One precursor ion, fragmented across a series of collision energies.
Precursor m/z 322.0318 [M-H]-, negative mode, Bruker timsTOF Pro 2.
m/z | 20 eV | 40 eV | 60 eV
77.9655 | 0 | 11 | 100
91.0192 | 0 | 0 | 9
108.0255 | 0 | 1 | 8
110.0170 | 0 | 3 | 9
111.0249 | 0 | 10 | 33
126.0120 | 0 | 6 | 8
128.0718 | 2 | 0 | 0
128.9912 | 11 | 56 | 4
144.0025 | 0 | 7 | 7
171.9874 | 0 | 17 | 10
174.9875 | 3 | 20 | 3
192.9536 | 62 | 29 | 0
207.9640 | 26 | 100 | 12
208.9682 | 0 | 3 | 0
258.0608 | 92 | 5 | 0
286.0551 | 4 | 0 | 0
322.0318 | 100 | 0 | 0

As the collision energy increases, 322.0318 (C12H14ClFNO4S-) gives way to 77.9655 (NO2S-) as the dominant ion.
Question: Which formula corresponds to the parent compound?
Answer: C12H15ClFNO4S
Question: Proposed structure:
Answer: C(C)(C)(C)C(NS(=O)(=O)c1ccc(F)cc1Cl)C(=O)O
